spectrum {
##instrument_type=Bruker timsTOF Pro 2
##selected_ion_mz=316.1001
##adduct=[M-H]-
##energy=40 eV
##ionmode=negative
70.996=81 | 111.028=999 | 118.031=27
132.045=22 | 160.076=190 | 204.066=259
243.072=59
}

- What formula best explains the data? C17H19NO3S
- Write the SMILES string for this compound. Cc1cc(C)c(C(=O)Nc2ccc(CC(C)C(=O)O)cc2)s1
